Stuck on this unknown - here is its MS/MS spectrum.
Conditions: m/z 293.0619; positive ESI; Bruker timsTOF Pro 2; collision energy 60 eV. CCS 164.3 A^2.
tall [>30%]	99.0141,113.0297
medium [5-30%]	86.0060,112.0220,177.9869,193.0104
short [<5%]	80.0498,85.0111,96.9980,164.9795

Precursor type [M+H]+; M(neutral) = 293.0619 - 1.0073 = 292.0546 Da.
Within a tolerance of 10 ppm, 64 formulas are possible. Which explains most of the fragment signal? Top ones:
C11H9FN6OS +1.3 ppm, 100%
C10H16N2O4S2 -1.8 ppm, 100%
C9H11F2N4O3P +3.2 ppm, 100%
C14H8N6S +5.2 ppm, 99%
Result: C10H16N2O4S2 (-1.8 ppm, RDBE 4). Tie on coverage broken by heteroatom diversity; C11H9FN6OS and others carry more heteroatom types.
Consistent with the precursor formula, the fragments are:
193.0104 C5H9N2O2S2+, loss of C5H8O2
177.9869 C4H6N2O2S2+, loss of C6H11O2
113.0297 C5H7NS+, loss of C5H10NO4S
112.0220 C5H6NS+, loss of C5H11NO4S
99.0141 C4H5NS+, loss of C6H12NO4S
86.0060 C3H4NS+, loss of C7H13NO4S
80.0498 C5H6N+, loss of C5H11NO4S2
The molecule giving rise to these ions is CCc1ncc(S(=O)(=O)NC(C(=O)O)C(C)C)s1 (C10H16N2O4S2).
